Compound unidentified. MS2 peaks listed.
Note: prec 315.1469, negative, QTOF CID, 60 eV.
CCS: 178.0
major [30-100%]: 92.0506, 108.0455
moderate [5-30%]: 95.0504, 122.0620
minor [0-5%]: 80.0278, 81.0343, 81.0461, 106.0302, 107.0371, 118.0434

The [M-H]- assignment implies a neutral mass of 315.1469 + 1.0073 = 316.1542 Da.
10 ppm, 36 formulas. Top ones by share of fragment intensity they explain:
C9H20N10OS -0.2 ppm, 100%
C13H21FN4O4 -1.6 ppm, 100%
C16H20N4O3 +2.0 ppm, 100%
C14H22F2N4S +2.7 ppm, 100%
Rather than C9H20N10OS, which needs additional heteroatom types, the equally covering C16H20N4O3 is selected (+2.0 ppm, RDBE 9).
Peak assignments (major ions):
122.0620 C7H8NO-, loss of C9H11N3O2
108.0455 C6H6NO-, loss of C10H13N3O2
92.0506 C6H6N-, loss of C10H13N3O3
Pretty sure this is C1CC(NC(=O)Cn2ccc(C)cc2=O)C(c2ccnn2C)O1 - formula checks out as C16H20N4O3.
